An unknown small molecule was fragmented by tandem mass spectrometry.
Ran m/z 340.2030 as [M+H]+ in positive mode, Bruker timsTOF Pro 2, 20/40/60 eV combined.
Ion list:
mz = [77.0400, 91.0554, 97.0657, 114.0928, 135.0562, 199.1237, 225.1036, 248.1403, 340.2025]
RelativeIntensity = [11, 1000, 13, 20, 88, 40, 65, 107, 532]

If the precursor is [M+H]+, then M = 340.2030 - 1.0073 = 339.1957 Da.
Formula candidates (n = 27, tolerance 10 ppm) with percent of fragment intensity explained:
C11H27FN7O2P +2.8 ppm, 93%
C20H25N3O2 +3.1 ppm, 100%
C10H23F2N9O2 +4.3 ppm, 93%
C15H26ClN7 +5.6 ppm, 95%
C13H22FN9O +7.6 ppm, 100%
Parsimony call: C20H25N3O2 (+3.1 ppm, RDBE 10) beats C13H22FN9O, which covers the fragments equally but needs more heteroatom kinds.
My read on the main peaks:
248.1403 C13H18N3O2+, loss of toluene (C7H8)
225.1036 C14H13N2O+, loss of C6H13NO
135.0562 C7H7N2O+, loss of C13H19NO
91.0554 C7H7+, loss of C13H19N3O2; benzyl/tropylium
The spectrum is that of N-benzyl-5-cyclopropyl-N-[(oxan-4-yl)methyl]-1H-pyrazole-3-carboxamide, C20H25N3O2, SMILES O=C(c1cc(C2CC2)[nH]n1)N(Cc1ccccc1)CC1CCOCC1.
